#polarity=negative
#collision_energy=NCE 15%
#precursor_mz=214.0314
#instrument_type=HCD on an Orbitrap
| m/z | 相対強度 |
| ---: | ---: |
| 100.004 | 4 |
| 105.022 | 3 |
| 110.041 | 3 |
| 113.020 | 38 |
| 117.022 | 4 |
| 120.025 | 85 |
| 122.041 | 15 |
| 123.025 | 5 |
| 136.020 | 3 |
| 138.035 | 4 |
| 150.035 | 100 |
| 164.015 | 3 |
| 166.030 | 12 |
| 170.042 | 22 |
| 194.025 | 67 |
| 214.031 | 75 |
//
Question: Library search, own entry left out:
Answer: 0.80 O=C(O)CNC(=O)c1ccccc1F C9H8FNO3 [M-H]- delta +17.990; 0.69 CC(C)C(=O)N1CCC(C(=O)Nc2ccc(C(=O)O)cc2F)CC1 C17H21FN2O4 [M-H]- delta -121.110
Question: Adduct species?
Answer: [M-H]-
Question: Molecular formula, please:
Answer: C9H7F2NO3
Question: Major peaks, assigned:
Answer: 194.025 C9H5FNO3-; 170.042 C8H6F2NO-; 166.030 C8H5FNO2-; 150.035 C8H5FNO-; 123.025 C7H4FO-; 122.041 C7H5FN-; 120.025 C7H3FN-; 113.020 C6H3F2-
Question: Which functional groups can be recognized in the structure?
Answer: carboxylic acid; amide; benzene ring; aryl fluoride
Question: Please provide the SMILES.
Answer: c1(F)ccc(C(=O)NCC(=O)O)c(F)c1
